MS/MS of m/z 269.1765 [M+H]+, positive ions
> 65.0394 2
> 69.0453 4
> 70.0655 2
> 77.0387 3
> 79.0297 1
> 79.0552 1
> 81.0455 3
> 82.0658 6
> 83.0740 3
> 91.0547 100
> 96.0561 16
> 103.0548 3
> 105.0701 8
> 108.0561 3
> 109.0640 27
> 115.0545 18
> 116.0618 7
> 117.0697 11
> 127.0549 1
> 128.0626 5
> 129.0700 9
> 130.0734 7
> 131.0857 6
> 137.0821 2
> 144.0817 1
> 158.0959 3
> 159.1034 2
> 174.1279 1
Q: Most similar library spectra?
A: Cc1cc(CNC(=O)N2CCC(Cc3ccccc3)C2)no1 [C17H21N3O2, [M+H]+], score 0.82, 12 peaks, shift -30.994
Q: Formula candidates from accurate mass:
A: C16H20N4 (+1.6 ppm), C12H25FO5 (+2.3 ppm), C13H26F2OS (+7.4 ppm); 11 CHNOPSFCl formulas within 10 ppm
Q: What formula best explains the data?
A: C16H20N4
Q: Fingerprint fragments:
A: 91.0547 = benzyl/tropylium
Q: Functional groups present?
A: tertiary amine, benzene ring, piperidine, pyrimidine
Q: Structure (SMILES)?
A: c1cnc(CN2CCCC(c3ccccc3)C2)nc1N
Q: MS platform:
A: Bruker timsTOF Pro 2
Q: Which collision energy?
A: 60 eV
Q: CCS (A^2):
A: 166.8
